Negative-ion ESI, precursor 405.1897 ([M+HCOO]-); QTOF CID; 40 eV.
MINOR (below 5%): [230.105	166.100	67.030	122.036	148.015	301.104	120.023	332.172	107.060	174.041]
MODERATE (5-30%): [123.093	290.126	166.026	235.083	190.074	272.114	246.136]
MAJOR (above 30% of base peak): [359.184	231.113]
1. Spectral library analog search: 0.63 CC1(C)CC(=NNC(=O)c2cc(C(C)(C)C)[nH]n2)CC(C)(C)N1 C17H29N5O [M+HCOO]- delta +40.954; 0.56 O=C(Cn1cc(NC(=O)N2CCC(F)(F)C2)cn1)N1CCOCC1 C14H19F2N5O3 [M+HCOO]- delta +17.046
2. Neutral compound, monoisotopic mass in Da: 360.1910
3. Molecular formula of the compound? C17H24N6O3
4. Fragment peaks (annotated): 359.184 C17H23N6O3-; 272.114 C13H14N5O2-; 235.083 C10H11N4O3-; 190.074 C8H8N5O-; 123.093 C7H11N2-
5. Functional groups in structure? amide, morpholine, pyrazole
6. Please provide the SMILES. CC(C)(C)n1cc(C(=O)Nc2cnn(CC(=O)N3CCOCC3)c2)cn1
